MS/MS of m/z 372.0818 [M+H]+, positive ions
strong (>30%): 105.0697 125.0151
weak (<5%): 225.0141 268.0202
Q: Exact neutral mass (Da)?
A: 371.0747
Q: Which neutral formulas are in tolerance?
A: C13H17F3NO6P (-0.1 ppm), C20H18ClNO2S (-0.4 ppm), C9H16F2N7O3PS (+1.1 ppm), C14H18F4NO2PS (+3.6 ppm); 68 CHNOPSFCl formulas within 5 ppm
Q: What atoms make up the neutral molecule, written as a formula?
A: C20H18ClNO2S
Q: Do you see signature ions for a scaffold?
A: 125.0151 = chlorobenzyl
Q: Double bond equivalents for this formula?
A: 12
Q: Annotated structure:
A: CC(NC(=O)c1sccc1OCc1ccc(Cl)cc1)c1ccccc1
Q: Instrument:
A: Orbitrap ID-X
Q: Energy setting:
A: 20% (normalized)
